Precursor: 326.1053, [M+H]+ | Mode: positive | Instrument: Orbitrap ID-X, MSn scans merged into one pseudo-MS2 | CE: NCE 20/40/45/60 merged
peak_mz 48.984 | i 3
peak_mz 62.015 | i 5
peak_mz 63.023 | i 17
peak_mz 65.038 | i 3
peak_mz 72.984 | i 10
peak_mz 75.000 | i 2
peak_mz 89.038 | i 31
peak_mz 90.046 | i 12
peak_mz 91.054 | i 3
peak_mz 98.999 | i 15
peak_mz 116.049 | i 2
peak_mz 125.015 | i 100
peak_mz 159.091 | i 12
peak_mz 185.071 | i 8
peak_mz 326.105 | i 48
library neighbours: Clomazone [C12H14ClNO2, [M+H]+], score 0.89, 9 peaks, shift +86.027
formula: C18H16ClN3O
groups: amide; benzene ring; pyrazole; aryl chloride
smiles: Cc1cc(C(=O)NCc2ccc(Cl)cc2)n(-c2ccccc2)n1
name: N-[(4-CHLOROPHENYL)METHYL]-3-METHYL-1-PHENYL-1H-PYRAZOLE-5-CARBOXAMIDE
